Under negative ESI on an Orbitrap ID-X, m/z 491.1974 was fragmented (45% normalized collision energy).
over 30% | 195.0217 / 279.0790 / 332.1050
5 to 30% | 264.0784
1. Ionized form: [M-H]-
2. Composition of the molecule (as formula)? C23H32N4O6S
3. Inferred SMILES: O=C(CN1C(=O)C2CCCCN2c2ccc(S(=O)(=O)N3CCCC3)cc21)NCC1COCCO1
